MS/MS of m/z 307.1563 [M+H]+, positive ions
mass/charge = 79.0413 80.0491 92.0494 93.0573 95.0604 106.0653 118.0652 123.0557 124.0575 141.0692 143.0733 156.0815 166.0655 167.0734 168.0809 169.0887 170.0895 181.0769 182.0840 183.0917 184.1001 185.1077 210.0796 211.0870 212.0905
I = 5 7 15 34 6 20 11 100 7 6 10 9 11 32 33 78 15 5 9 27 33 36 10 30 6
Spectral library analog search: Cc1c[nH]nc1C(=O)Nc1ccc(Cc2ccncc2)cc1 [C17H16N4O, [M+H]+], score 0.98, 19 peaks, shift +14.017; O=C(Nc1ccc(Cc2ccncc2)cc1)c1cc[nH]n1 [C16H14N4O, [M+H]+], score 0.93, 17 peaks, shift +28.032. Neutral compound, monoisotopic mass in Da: 306.1481. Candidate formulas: C18H18N4O (+3.1 ppm), C14H26O5S (-3.5 ppm), C14H23FO6 (+3.8 ppm), C10H22N6O3S (+5.3 ppm), C16H28Cl2O (-8.8 ppm); 27 CHNOPSFCl formulas within 10 ppm. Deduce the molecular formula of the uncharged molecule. C18H18N4O. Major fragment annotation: 211.0870 C13H11N2O+; 185.1077 C12H13N2+; 184.1001 C12H12N2+; 169.0887 C12H11N+; 168.0809 C12H10N+; 167.0734 C12H9N+; 123.0557 C6H7N2O+; 93.0573 C6H7N+. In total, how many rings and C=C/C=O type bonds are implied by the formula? 12. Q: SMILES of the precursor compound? Cc1[nH]nc(C(=O)Nc2ccc(Cc3ccncc3)cc2)c1C. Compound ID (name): 4,5-dimethyl-N-{4-[(pyridin-4-yl)methyl]phenyl}-1H-pyrazole-3-carboxamide. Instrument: Bruker timsTOF Pro 2. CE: 60 eV. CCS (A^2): 189.4.
